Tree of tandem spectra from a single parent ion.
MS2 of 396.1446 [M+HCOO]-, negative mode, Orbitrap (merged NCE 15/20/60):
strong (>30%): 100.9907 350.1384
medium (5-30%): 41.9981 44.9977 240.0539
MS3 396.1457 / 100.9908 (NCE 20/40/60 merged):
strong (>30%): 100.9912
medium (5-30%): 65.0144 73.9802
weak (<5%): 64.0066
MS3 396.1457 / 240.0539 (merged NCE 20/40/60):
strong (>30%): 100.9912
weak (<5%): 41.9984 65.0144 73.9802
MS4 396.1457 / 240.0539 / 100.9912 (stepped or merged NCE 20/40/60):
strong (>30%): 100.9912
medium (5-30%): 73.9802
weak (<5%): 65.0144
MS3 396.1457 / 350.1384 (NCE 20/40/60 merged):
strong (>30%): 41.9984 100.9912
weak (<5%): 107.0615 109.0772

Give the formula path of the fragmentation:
C17H23ClN5O4-, minus C14H21N3O4 gives C3H2ClN2-
C17H23ClN5O4-, minus C7H12N2O2 gives C10H11ClN3O2-, minus C7H9NO2 gives C3H2ClN2-
C17H23ClN5O4-, minus CH2O2 gives C16H21ClN5O2-
FORMULA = C16H22ClN5O2
SMILES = Cc1cc(CC(=O)NC2CC(Cn3cc(Cl)cn3)CC2O)n(C)n1
